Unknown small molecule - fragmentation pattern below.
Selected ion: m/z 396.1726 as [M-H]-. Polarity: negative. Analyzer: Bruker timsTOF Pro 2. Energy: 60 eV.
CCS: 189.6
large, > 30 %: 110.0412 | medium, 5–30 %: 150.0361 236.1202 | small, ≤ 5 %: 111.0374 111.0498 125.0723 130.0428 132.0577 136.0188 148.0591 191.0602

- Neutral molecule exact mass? 397.1802
- Which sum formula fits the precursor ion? C22H23FN3O3-
- Which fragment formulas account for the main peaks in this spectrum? 236.1202 C12H15FN3O-, 150.0361 C8H5FNO-, 110.0412 C6H5FN-
- Give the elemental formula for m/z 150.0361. C8H5FNO-
- What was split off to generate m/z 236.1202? C10H8O2
- Chemical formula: C22H24FN3O3
- Sum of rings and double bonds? 12
- Key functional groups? amide; tertiary amine; benzene ring; piperazine; aryl fluoride
- 2D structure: O=C(CN1CCN(C(=O)Cc2ccc3c(c2)CCO3)CC1)Nc1ccc(F)cc1
